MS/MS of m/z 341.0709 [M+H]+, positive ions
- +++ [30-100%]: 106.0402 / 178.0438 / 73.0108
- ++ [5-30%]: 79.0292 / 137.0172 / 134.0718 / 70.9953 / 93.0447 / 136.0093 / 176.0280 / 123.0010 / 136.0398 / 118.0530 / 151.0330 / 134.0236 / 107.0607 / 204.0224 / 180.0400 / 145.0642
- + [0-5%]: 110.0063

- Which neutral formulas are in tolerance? C16H12N4O3S (+1.8 ppm), C8H16F3N2O7P (-3.2 ppm), C10H14ClF5N2O3 (+6.8 ppm), C10H12ClF3N6O2 (-7.7 ppm), C13H16N4O3S2 (-8.1 ppm); 118 CHNOPSFCl formulas within 10 ppm
- what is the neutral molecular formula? C16H12N4O3S
- Precursor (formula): C16H13N4O3S+
- Annotate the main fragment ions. 178.0438 C8H8N3S+; 176.0280 C8H6N3S+; 136.0398 C7H6NO2+; 123.0010 C5H3N2S+; 79.0292 C4H3N2+
- Structure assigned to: N-(1,3-dioxaindan-5-yl)-4-methyl-2-(pyrimidin-2-yl)-1,3-thiazole-5-carboxamide
- Putative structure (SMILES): c1cnc(-c2nc(C)c(C(=O)Nc3ccc4c(c3)OCO4)s2)nc1
- MS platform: Bruker timsTOF Pro 2
- Collision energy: 60 eV
- Collision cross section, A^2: 174.6
